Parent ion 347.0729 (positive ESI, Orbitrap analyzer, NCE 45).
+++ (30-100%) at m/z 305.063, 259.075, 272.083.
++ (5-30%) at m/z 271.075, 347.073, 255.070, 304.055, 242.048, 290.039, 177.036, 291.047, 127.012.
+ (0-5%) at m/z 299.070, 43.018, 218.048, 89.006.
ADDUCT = [M+H]+
FORMULA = C16H15ClN4OS
SMILES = CC(=O)CSc1nnc(C)c2c(C)n(-c3ccccc3Cl)nc12
